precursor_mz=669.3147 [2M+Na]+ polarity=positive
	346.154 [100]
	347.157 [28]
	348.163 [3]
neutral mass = 323.1634
formula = C19H21N3O2
precursor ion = C38H42N6NaO4+
instrument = Bruker timsTOF Pro 2
collision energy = 20 eV
ccs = 257.8
